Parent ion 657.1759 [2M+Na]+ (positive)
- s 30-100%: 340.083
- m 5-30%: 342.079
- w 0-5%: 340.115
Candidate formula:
C16H16ClN3O2
Which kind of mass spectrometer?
Bruker timsTOF Pro 2
CE:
20 eV
Collision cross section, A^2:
248.3
